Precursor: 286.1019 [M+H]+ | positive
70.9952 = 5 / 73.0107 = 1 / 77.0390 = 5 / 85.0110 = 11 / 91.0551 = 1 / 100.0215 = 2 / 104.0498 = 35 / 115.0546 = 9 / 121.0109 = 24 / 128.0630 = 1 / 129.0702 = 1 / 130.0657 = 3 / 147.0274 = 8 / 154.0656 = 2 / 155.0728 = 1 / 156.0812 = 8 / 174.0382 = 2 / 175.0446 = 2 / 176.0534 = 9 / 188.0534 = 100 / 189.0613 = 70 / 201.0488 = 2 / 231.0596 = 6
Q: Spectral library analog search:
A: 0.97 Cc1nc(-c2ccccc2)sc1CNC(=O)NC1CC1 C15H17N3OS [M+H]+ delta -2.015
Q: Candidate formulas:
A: C20H12FN (-2.6 ppm), C14H20ClNOS (-2.8 ppm), C15H15N3OS (+3.6 ppm), C7H11F4N7O (-5.3 ppm), C13H17FNO3P (+5.7 ppm); 30 CHNOPSFCl formulas within 10 ppm
Q: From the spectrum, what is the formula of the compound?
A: C15H15N3OS
Q: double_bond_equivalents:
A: 10
Q: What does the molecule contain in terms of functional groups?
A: urea; benzene ring; thiazole; alkyne
Q: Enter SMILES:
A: C#CCNC(=O)NCc1sc(-c2ccccc2)nc1C
Q: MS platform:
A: Bruker timsTOF Pro 2
Q: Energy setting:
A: 60 eV
Q: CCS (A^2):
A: 170.2
